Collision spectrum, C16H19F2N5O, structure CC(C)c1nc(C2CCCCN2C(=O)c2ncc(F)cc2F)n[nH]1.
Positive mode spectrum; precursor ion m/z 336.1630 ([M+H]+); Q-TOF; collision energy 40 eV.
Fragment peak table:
225.084 5
221.141 12
211.069 5
178.135 100
176.119 4
171.037 5
166.135 9
163.111 12
162.103 10
150.103 12
142.011 69
136.088 7
124.088 8
114.016 23
112.089 4
109.077 4
